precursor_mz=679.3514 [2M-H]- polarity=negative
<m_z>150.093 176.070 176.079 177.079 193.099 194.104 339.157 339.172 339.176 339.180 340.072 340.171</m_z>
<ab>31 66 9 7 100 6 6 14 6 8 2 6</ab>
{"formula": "C20H24N2O3", "fragments": "339.172 C20H23N2O3-, 193.099 C10H13N2O2-, 176.070 C10H10NO2-, 150.093 C9H12NO-", "rdbe": "10", "smiles": "O=C(NCCCc1ccc(O)cc1)NC1CCOC1c1ccccc1", "instrument": "Bruker timsTOF Pro 2", "collision_energy": "60 eV", "ccs": "259.8"}
